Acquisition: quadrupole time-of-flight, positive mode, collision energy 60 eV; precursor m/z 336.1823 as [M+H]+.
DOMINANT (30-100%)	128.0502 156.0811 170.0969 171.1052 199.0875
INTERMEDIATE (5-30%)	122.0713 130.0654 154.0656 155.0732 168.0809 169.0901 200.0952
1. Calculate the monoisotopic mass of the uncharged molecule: 335.1746
2. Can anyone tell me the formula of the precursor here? C19H22N5O+
3. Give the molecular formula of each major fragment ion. 199.0875 C12H11N2O+; 171.1052 C12H13N+; 128.0502 C9H6N+
4. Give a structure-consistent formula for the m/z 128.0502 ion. C9H6N+
5. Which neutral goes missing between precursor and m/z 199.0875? C7H11N3
6. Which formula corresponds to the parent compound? C19H21N5O
7. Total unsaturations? 12
8. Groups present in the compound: amide, benzene ring, pyridine
9. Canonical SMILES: CC(C)c1cc(C(=O)NC2CCc3ncnn3C2)c2ccccc2n1
10. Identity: 2-(propan-2-yl)-N-{5H,6H,7H,8H-[1,2,4]triazolo[1,5-a]pyridin-6-yl}quinoline-4-carboxamide
